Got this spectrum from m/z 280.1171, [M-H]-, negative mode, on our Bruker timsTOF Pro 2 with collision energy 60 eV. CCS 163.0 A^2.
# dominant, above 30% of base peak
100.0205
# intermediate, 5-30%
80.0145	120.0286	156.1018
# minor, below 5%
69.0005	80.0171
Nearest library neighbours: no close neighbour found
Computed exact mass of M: 281.1239
Formula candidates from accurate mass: C12H18F3NO3 (+1.8 ppm), C10H15N7O3 (+2.6 ppm), C12H21F2NO2S (-6.2 ppm); 16 CHNOPSFCl formulas within 10 ppm
Give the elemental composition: C12H18F3NO3
Double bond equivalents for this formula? 3
Enter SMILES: O=C(O)CC1(NC(=O)CCC(F)(F)F)CCCCC1
Common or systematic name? 2-[1-(4,4,4-trifluorobutanamido)cyclohexyl]acetic acid
